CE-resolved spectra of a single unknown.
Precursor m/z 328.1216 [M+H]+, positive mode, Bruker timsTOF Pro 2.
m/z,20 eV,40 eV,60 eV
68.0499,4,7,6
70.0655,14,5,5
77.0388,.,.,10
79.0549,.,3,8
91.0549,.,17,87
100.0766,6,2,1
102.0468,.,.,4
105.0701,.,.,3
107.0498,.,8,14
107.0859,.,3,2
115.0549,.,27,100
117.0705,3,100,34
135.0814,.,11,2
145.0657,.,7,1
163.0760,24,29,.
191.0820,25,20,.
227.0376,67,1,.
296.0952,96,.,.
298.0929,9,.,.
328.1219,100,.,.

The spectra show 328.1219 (C15H22NO5S+) as the strongest signal at low energy, with 115.0549 (C9H7+) taking its place at high energy.
Question: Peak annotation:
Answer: 296.0952 C14H18NO4S+, 227.0376 C10H11O4S+, 163.0760 C10H11O2+, 135.0814 C9H11O+, 117.0705 C9H9+, 115.0549 C9H7+, 70.0655 C4H8N+
Question: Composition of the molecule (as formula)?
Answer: C15H21NO5S
Question: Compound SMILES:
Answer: COC1CCN(S(=O)(=O)c2ccc(C(C)(C)C(=O)O)cc2)C1
Question: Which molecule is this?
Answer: 2-(4-{[(3R)-3-methoxypyrrolidin-1-yl]sulfonyl}phenyl)-2-methylpropanoic acid
